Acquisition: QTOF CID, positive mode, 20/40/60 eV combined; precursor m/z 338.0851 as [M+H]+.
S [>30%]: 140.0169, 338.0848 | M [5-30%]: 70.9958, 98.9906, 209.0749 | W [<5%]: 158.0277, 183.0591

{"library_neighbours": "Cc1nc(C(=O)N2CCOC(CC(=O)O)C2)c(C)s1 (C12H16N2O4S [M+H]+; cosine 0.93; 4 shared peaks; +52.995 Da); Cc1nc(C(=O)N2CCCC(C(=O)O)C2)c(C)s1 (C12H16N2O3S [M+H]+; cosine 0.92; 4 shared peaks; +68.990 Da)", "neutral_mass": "337.0764", "candidate_formulas": "C17H17F2NS2 (+2.3 ppm), C14H16ClN5OS (+4.2 ppm), C10H12N9O3P (-6.7 ppm), C9H16ClF4N5S (+8.1 ppm); 87 CHNOPSFCl formulas within 10 ppm", "formula": "C14H16ClN5OS", "fragments": "209.0749 C10H13N2OS+; 183.0591 C8H11N2OS+; 140.0169 C6H6NOS+", "smiles": "Cc1nc(C(=O)N2CCN(c3ncncc3Cl)CC2)c(C)s1", "name": "5-chloro-4-[4-(2,5-dimethyl-1,3-thiazole-4-carbonyl)piperazin-1-yl]pyrimidine"}
